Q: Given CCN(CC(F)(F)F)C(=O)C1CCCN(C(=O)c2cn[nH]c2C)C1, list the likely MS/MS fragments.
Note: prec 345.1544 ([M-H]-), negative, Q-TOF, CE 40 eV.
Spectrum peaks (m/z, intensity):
81.046:80 83.050:13 97.046:88 106.042:18 110.061:18 120.045:8 124.052:14 127.032:12 136.050:30 148.076:11 168.083:24 177.103:41 197.109:7 214.100:13 218.095:100 256.094:14 257.105:11 285.136:64 305.142:43 325.147:25
Collision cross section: 173.8
